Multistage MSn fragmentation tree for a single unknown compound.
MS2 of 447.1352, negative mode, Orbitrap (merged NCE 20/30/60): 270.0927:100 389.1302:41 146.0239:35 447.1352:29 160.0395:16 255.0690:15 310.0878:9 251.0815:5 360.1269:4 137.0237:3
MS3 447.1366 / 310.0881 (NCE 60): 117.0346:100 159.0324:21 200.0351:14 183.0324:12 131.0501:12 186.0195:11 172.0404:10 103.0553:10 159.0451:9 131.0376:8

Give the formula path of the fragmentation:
C25H20FN2O5-, minus C7H7NO2 gives C18H13FNO3-
{"adduct": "[M-H]-", "formula": "C25H21FN2O5", "smiles": "O=C(COc1cccc2c1CCN(Cc1ccc(F)cc1)C2=O)Nc1ccc2c(c1)OCO2"}
